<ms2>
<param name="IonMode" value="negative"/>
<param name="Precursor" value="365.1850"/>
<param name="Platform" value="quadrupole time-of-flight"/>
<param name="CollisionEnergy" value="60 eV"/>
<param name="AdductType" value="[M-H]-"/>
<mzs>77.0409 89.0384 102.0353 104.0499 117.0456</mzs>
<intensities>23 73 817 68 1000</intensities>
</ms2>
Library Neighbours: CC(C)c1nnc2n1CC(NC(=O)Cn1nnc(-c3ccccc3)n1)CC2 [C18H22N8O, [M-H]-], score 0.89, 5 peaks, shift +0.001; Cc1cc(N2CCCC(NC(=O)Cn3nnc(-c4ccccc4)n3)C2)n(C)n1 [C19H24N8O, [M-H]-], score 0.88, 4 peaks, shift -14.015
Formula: C18H22N8O
Smiles: c1ccc(-c2nnn(CC(=O)NC3CCc4nc(C(C)C)nn4C3)n2)cc1
